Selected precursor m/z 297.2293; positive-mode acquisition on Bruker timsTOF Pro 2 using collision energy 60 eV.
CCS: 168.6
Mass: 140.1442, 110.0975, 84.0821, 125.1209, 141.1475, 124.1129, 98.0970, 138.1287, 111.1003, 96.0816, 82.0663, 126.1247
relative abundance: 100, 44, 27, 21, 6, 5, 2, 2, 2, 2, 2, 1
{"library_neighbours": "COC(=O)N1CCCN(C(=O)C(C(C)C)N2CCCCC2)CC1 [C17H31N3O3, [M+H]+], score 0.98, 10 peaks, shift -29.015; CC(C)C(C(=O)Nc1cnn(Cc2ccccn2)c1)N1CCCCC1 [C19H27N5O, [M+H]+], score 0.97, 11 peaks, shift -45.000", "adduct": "[M+H]+", "neutral_mass": "296.2212", "formula": "C15H28N4O2", "precursor_ion": "C15H29N4O2+", "smiles": "CNC(=O)NC1CN(C(=O)C(C(C)C)N2CCCCC2)C1"}
